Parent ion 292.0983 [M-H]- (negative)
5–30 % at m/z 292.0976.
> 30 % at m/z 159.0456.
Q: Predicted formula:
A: C18H15NO3
Q: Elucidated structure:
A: c1cc(C)ccc1NC(=O)c1cc(=O)c2ccc(C)cc2o1
Q: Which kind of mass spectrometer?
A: Bruker timsTOF Pro 2
Q: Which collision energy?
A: 20 eV
Q: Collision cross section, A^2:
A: 176.0
